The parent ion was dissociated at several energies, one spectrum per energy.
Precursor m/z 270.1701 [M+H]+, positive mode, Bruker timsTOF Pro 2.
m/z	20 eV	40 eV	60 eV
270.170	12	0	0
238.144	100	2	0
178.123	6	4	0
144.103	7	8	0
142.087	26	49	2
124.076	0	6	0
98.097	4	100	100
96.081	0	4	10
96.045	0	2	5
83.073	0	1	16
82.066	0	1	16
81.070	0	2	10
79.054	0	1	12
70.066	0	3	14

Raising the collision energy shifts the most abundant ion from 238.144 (C13H20NO3+) to 98.097 (C6H12N+).
Can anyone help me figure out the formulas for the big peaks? 238.144 C13H20NO3+; 142.087 C7H12NO2+; 98.097 C6H12N+; 96.081 C6H10N+; 83.073 C5H9N+; 82.066 C5H8N+; 81.070 C6H9+; 79.054 C6H7+
Formula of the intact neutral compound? C14H23NO4
Compound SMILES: COC1(CC(=O)N2CCCC(C)(C(=O)O)C2)CCC1
Identify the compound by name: 1-[2-(1-methoxycyclobutyl)acetyl]-3-methylpiperidine-3-carboxylic acid
